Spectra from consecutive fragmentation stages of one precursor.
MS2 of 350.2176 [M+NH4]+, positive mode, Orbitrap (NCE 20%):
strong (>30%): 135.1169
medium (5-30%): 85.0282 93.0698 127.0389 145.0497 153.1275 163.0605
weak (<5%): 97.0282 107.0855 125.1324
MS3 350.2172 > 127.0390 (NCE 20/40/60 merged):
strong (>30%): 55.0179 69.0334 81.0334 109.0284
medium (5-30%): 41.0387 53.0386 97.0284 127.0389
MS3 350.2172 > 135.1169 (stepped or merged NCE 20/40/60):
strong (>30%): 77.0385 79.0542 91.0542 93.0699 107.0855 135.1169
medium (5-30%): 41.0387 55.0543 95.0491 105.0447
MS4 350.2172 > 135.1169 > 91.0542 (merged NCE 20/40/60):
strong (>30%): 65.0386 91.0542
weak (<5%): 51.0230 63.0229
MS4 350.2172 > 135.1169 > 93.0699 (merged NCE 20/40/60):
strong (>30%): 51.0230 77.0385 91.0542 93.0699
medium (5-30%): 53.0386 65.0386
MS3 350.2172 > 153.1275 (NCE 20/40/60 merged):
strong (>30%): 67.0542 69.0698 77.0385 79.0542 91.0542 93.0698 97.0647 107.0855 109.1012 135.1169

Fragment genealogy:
C16H32NO7+ -(C10H25NO4)-> C6H7O3+
C16H32NO7+ -(C6H17NO7)-> C10H15+ -(C3H8)-> C7H7+
C16H32NO7+ -(C6H17NO7)-> C10H15+ -(C3H6)-> C7H9+
C16H32NO7+ -(C6H15NO6)-> C10H17O+
{"formula": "C16H28O7", "class": "Prenol lipids / Terpene glycosides", "smiles": "CC(C)C1(OC2OC(CO)C(O)C(O)C2O)CC=C(CO)CC1"}
